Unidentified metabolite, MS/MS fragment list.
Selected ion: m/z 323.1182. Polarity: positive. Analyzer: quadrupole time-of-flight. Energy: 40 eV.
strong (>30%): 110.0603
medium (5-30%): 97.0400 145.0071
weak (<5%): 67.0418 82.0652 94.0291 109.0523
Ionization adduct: [M+H]+. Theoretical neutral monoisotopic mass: 322.1100. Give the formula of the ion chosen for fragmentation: C14H19N4O3S+. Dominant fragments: 145.0071 C4H5N2O2S+; 110.0603 C6H8NO+; 82.0652 C5H8N+. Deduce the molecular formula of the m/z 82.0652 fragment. C5H8N+. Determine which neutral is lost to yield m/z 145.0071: C10H14N2O. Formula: C14H18N4O3S. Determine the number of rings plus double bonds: 8. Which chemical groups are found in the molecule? sulfonamide; pyridine; pyrrolidine; pyrazole. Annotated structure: n1cc(OC2CCN(S(=O)(=O)c3ccnn3C)C2)ccc1C.
